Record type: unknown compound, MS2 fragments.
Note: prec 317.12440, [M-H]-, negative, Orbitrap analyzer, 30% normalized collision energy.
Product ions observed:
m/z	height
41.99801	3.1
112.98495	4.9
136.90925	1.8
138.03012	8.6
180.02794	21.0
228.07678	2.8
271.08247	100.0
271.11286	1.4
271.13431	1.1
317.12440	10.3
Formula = C15H18N4O4
Rdbe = 9
Smiles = CCOC(=O)N(C)c1c(N)n(Cc2ccccc2)c(=O)[nH]c1=O
Name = ethyl 6-amino-1-benzyl-2,4-dioxo-1,2,3,4-tetrahydro-5-pyrimidinyl(methyl)carbamate
